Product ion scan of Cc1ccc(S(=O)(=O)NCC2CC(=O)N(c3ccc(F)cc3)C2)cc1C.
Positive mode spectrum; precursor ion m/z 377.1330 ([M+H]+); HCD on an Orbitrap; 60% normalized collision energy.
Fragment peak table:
105.069 100
133.076 49
123.080 31
79.054 25
103.054 14
124.055 13
125.063 10
84.044 8
95.049 6
